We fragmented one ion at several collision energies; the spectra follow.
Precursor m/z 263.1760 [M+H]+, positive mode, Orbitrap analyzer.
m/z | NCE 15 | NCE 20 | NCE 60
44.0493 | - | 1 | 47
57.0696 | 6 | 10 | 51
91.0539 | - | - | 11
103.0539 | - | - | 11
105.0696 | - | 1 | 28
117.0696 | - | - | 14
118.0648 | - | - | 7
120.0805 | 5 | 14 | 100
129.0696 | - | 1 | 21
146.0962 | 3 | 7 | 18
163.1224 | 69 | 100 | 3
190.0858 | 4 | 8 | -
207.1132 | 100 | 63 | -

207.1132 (C11H15N2O2+) dominates at low energy and 120.0805 (C8H10N+) at high energy.
Chemical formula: C15H22N2O2. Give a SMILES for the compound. C1CN(C(=O)OC(C)(C)C)CC(c2ccccc2)N1.
